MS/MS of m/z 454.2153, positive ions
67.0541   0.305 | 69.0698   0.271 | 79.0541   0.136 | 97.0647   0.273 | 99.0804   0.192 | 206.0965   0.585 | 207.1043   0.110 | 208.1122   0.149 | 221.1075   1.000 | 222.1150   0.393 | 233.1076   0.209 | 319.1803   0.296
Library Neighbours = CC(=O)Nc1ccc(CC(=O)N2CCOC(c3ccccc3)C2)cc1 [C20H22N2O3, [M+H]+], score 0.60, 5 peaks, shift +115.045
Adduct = [M+H]+
Neutral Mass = 453.2086
Formula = C25H31N3O3S
Rdbe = 12
Smiles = O=S1(=O)CCN(Cc2cc(NCC3CCOCC3)c3[nH]c(-c4ccccc4)cc3c2)CC1
Instrument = Orbitrap ID-X
Collision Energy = 60% (normalized)
